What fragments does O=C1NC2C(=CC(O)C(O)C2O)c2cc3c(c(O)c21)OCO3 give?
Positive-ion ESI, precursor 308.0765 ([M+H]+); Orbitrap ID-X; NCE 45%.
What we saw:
above 30% of base peak:
248.0556 [C12H10NO5+]
5-30%:
186.0551 [C11H8NO2+], 214.0501 [C12H8NO3+], 218.0450 [C11H8NO4+], 242.0453 [C13H8NO4+], 244.0606 [C13H10NO4+], 308.0772 [C14H14NO7+]
below 5%:
243.0528 [C13H9NO4+]
